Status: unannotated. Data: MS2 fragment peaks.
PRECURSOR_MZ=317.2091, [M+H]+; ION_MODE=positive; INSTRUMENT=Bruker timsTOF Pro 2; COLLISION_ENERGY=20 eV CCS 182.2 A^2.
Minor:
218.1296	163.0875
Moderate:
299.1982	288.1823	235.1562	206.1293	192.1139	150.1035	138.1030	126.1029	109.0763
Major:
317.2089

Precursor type [M+H]+; M(neutral) = 317.2091 - 1.0073 = 316.2018 Da.
Within 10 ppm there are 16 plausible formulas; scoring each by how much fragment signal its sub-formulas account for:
C16H24N6O +2.1 ppm, 85%
C14H29N4O2P -3.1 ppm, 54%
C15H29ClN4O -3.7 ppm, 44%
The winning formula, C16H24N6O, shows a +2.1 ppm deviation and RDBE 8.
Here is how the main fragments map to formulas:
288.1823 C15H22N5O+, loss of CH3N
235.1562 C12H19N4O+, loss of C4H6N2
192.1139 C10H14N3O+, loss of C6H11N3
150.1035 C8H12N3+, loss of C8H13N3O
138.1030 C7H12N3+, loss of C9H13N3O
126.1029 C6H12N3+, loss of C10H13N3O
109.0763 C6H9N2+, loss of C10H16N4O
Our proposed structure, Cc1cnn(CCNC(=O)C2CNCC2c2cnn(C)c2C)c1, matches the formula C16H24N6O.
